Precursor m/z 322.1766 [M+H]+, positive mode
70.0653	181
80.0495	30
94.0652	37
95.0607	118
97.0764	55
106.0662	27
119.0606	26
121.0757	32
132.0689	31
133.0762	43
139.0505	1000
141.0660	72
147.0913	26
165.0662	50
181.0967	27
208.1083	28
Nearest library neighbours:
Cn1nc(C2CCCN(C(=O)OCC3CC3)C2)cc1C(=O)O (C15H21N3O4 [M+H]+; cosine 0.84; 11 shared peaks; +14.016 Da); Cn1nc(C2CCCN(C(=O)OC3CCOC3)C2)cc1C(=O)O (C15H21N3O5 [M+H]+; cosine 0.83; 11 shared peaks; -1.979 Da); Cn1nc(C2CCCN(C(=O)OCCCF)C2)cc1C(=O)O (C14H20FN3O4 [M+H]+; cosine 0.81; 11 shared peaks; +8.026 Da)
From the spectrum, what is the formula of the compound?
C16H23N3O4
Annotated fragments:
139.0505 C6H7N2O2+; 95.0607 C5H7N2+; 70.0653 C4H8N+
Precursor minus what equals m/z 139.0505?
C10H17NO2
Predicted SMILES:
c1(C2CCCN(C(=O)OC3CCCC3)C2)cc(C(=O)O)n(C)n1
MS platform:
Bruker timsTOF Pro 2
Energy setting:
60 eV
CCS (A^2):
175.8
